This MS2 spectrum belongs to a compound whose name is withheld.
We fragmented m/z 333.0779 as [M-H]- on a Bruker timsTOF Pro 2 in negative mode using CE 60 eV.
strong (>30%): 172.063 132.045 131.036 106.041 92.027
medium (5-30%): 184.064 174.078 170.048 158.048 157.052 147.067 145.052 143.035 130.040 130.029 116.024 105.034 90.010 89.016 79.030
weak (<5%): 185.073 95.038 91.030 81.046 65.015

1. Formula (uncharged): C13H14N6O3S
2. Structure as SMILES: Cc1noc(C)c1S(=O)(=O)Nc1nccc(-c2cnn(C)c2)n1
